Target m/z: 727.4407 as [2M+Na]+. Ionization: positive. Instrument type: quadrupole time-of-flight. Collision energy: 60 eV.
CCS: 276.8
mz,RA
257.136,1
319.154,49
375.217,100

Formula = C21H28N4O
Fragments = 319.154 C17H20N4NaO+
Groups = amide, benzene ring
Smiles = Cc1ccccc1C1CC(N(C(=O)c2cn(C(C)(C)C)nn2)C2CC2)C1
